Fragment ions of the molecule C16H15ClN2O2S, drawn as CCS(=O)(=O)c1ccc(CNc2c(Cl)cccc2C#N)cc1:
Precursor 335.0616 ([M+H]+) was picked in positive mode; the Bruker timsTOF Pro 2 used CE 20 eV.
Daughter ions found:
mz	Relative intensity
107.050	1000
183.048	387
335.063	54
